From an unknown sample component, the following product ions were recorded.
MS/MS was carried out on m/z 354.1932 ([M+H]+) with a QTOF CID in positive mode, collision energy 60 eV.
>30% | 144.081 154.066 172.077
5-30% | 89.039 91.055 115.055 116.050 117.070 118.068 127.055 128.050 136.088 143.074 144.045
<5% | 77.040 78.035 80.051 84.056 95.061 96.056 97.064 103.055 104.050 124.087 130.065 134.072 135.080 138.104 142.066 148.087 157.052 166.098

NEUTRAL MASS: 353.1852
FRAGMENTS: 172.077 C11H10NO+; 154.066 C11H8N+; 144.081 C10H10N+
FORMULA: C19H23N5O2
RDBE: 11
GROUPS: amide, benzene ring, indole
SMILES: CCn1c(C(=O)NCC2CCOC2c2nnc(C)[nH]2)cc2ccccc21
